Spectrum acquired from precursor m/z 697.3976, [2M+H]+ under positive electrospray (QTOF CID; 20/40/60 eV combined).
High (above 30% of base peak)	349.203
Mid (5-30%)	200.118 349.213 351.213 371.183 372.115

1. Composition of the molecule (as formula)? C21H24N4O
2. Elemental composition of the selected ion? C42H49N8O2+
3. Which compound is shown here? N-ethyl-2-(4-{[(1-methyl-1H-imidazol-2-yl)methyl]amino}phenyl)-N-phenylacetamide
4. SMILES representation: CCN(C(=O)Cc1ccc(NCc2nccn2C)cc1)c1ccccc1
